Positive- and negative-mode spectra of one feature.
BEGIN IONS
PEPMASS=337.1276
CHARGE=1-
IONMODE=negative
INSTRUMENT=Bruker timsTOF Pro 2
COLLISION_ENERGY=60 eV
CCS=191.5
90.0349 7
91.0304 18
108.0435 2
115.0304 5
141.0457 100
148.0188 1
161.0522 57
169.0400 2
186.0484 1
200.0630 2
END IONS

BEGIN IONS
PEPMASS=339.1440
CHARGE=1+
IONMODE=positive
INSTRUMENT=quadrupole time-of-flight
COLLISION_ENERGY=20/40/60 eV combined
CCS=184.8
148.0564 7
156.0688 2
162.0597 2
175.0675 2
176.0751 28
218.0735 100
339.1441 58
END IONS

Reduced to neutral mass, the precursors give 338.1349 from 337.1276 as [M-H]-; 338.1367 from 339.1440 as [M+H]+.
{"formula": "C16H17F3N4O", "fragments": "from the [M+H]+ precursor, 218.0735 C11H9FN3O+, 176.0751 C7H10F2N2O+, 148.0564 C6H8F2NO+", "smiles": "O=C(NCc1ccc(-n2ccnc2)c(F)c1)N1CCCC1C(F)F"}
